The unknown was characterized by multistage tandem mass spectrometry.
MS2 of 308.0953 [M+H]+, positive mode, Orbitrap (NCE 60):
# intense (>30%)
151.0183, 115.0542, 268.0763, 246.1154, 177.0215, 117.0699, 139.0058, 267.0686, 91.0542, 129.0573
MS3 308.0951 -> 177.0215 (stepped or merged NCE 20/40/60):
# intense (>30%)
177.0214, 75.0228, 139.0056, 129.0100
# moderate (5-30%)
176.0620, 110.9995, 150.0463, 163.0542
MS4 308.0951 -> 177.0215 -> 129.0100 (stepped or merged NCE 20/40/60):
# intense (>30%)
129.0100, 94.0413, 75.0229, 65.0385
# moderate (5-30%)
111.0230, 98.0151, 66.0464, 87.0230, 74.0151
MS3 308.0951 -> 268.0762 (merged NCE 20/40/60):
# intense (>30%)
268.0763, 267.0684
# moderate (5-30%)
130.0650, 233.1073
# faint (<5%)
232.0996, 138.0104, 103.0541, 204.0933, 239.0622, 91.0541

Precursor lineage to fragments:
C18H15ClN3+ -(C9H9N)-> C9H6ClN2+
C18H15ClN3+ -(C2H2N)-> C16H13ClN2+
{"formula": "C18H14ClN3", "smiles": "Cc1ccc(-c2cc(CC#N)n(-c3ccc(Cl)cc3)n2)cc1", "name": "[1-(4-chlorophenyl)-3-(4-methylphenyl)-1H-pyrazol-5-yl]acetonitrile"}
